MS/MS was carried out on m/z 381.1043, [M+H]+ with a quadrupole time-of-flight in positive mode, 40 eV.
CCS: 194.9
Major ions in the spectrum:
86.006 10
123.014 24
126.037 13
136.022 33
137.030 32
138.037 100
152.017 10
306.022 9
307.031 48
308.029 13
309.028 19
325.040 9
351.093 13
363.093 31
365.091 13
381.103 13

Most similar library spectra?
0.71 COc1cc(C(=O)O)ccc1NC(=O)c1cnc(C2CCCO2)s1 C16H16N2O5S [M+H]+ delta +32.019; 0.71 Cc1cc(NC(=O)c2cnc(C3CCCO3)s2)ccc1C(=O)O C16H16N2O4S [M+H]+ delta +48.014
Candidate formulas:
C18H21ClN2O3S (+2.3 ppm), C18H24Cl2F2S (+6.9 ppm), C12H20N4O8S (-8.3 ppm), C18H18F2N2O3S (-9.5 ppm), C13H17N8O2PS (+9.9 ppm); 167 CHNOPSFCl formulas within 10 ppm
Molecular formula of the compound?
C18H21ClN2O3S
Interpreted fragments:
307.031 C14H12ClN2O2S+, 138.037 C7H8NS+, 136.022 C7H6NS+
SMILES:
CC(C)COc1ccc(NC(=O)c2cnc(C3CCCO3)s2)cc1Cl
Identify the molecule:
N-[3-chloro-4-(2-methylpropoxy)phenyl]-2-(oxolan-2-yl)-1,3-thiazole-5-carboxamide
